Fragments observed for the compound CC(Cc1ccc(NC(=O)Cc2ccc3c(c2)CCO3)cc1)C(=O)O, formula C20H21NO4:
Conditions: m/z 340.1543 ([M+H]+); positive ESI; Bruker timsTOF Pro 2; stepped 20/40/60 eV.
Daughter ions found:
mz,INTENSITY,label
105.0704,9,C8H9+
106.0657,100,C7H8N+
133.0653,84,C9H9O+
134.0968,20,C9H12N+
266.1180,71,C17H16NO2+
294.1492,16,C19H20NO2+
322.1442,16,C20H20NO3+
340.1544,25,C20H22NO4+
Collision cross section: 190.2
